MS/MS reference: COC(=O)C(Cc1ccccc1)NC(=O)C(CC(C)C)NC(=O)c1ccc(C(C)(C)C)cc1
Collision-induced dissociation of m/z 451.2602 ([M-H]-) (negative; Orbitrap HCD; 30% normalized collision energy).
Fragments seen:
s above 30% of base peak: m/z 176.107 [C11H14NO-],242.117 [C15H16NO2-]
m 5-30%: m/z 375.242 [C25H31N2O-],289.190 [C17H25N2O2-],174.055 [C10H8NO2-],116.050 [C8H6N-],244.169 [C16H22NO-]
w below 5%: m/z 149.060 [C9H9O2-],41.998 [CNO-],198.127 [C14H16N-],91.054 [C7H7-],123.092,52.019 [C3H2N-],419.232 [C26H31N2O3-],118.065 [C8H8N-]
